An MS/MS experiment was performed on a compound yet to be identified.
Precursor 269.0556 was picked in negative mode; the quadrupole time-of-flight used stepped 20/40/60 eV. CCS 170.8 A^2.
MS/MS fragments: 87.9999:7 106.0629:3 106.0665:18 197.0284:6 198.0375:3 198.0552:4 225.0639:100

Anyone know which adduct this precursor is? [M-H]-
Monoisotopic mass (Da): 270.0616
Identify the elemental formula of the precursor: C12H8F3N2O2-
What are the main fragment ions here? 225.0639 C11H8F3N2-
How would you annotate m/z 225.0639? C11H8F3N2-
Neutral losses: CO2 (carbon dioxide) to 225.0639
Neutral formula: C12H9F3N2O2
What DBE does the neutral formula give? 8
Does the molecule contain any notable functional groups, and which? carboxylic acid; benzene ring; pyrazole; trifluoromethyl
Give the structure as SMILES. Cc1cccc(-n2ncc(C(=O)O)c2C(F)(F)F)c1
Structure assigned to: 1-(3-methylphenyl)-5-(trifluoromethyl)-1H-pyrazole-4-carboxylic acid
